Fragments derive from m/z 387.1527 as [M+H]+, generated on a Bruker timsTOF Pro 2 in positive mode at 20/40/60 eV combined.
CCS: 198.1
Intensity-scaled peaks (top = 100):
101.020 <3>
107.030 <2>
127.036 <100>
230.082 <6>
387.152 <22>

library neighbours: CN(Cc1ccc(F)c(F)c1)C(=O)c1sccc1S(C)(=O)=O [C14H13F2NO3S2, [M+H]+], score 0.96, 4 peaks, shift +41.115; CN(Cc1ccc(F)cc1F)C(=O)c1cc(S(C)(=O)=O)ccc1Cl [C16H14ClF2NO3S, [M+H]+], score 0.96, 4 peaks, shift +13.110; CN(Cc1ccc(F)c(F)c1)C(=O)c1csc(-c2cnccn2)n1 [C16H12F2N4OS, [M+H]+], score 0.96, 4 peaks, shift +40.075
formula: C21H20F2N2O3
fragments: 230.082 C13H12NO3+, 127.036 C7H5F2+
smiles: CCCCN1C(=O)c2ccc(C(=O)N(C)Cc3ccc(F)cc3F)cc2C1=O
name: 2-butyl-N-[(2,4-difluorophenyl)methyl]-N-methyl-1,3-dioxo-2,3-dihydro-1H-isoindole-5-carboxamide
